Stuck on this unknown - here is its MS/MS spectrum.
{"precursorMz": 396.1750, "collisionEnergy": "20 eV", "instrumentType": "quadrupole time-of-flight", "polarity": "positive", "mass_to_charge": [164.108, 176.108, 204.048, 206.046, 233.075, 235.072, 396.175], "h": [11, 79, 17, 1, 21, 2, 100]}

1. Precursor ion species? [M+H]+
2. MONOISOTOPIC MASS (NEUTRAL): 395.1667
3. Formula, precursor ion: C22H26N3O2S+
4. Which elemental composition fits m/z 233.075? C12H13N2OS+
5. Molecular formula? C22H25N3O2S
6. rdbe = 12
7. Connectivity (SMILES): Cc1cc(C)c2c(C)c(C(=O)NCc3ccccc3N3CCOCC3)sc2n1
8. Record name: 3,4,6-trimethyl-N-{[2-(morpholin-4-yl)phenyl]methyl}thieno[2,3-b]pyridine-2-carboxamide
